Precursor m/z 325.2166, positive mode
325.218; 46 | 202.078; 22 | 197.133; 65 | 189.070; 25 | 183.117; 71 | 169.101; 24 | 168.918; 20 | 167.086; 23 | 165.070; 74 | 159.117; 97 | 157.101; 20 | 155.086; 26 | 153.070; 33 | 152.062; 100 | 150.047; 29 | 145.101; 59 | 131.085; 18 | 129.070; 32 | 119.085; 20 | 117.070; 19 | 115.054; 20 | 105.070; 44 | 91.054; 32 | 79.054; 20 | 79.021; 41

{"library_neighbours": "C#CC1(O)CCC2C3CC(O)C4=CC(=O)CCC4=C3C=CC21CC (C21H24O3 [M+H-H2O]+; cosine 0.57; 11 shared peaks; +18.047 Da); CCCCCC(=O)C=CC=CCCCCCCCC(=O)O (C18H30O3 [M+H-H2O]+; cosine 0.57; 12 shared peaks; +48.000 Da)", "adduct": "[M+H-2H2O]+", "candidate_formulas": "C15H32N6O2S (-0.8 ppm), C22H32O4 (+1.1 ppm), C19H33FO5 (-2.1 ppm), C12H30F2N6O4 (+2.2 ppm), C10H27F3N10O (-4.7 ppm); 14 CHNOPSFCl formulas within 5 ppm", "formula": "C22H32O4", "class": "Lipids and lipid-like molecules > Fatty Acyls > Eicosanoids", "smiles": "CC#CCC(C)C(O)C=CC1C(O)CC2CC(=CCCCC(=O)O)CC21", "name": "Iloprost", "instrument": "Orbitrap ID-X, MSn scans merged into one pseudo-MS2", "collision_energy": "stepped or merged NCE 20/30/40/60"}
